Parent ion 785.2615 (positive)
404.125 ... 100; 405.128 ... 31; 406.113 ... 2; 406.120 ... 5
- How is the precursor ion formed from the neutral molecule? [2M+Na]+
- Top-ranked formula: C20H20ClN5O
- Instrument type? Bruker timsTOF Pro 2
- CE: 20 eV
- Collision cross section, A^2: 277.6
